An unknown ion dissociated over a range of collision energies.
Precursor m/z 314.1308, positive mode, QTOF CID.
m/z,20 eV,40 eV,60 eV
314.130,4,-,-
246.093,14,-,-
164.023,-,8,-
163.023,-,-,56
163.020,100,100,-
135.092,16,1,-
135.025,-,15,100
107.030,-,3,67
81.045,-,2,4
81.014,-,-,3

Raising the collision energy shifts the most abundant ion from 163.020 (C9H4FO2+) to 135.025 (C8H4FO+).
adduct: [M+H]+
fragments: 246.093 C14H13FNO2+, 163.020 C9H4FO2+, 135.092 C8H11N2+, 135.025 C8H4FO+, 107.030 C7H4F+
formula: C17H16FN3O2
smiles: O=C(c1ccc(F)c2occc12)N1CCCCC1c1cn[nH]c1
